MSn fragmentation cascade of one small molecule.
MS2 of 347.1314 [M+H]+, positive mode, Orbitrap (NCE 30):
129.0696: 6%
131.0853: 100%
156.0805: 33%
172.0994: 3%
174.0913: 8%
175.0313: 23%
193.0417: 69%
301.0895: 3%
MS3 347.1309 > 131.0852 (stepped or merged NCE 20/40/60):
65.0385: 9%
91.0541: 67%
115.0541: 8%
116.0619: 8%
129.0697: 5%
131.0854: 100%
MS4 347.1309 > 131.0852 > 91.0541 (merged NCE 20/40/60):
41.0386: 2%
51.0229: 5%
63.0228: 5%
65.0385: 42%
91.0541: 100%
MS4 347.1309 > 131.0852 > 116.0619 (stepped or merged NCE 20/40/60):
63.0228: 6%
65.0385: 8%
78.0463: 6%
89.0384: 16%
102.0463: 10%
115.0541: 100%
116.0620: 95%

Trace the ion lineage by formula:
C17H17F2N4O2+ -(C7H6F2N4O2)-> C10H11+ -(C3H4)-> C7H7+
C17H17F2N4O2+ -(C7H6F2N4O2)-> C10H11+ -(CH3)-> C9H8+
- Molecular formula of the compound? C17H16F2N4O2
- Annotation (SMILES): C(F)(F)Oc1cc(-c2nc(C3CCCc4ccccc43)no2)nn1C
